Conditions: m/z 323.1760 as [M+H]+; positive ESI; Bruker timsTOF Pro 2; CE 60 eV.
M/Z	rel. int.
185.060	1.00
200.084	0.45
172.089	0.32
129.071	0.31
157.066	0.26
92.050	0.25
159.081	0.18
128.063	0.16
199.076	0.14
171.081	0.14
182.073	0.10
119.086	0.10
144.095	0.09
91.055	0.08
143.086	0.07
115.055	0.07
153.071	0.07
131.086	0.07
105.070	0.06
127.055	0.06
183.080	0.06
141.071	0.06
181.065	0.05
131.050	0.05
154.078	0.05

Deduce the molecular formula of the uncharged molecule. C20H22N2O2. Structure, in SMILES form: Cc1cc2c(cc1C)C1(CCO2)CC1C(=O)NCc1ccccn1. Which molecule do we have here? (2'R,4S)-6,7-dimethyl-N-[(pyridin-2-yl)methyl]-2,3-dihydrospiro[1-benzopyran-4,1'-cyclopropane]-2'-carboxamide.
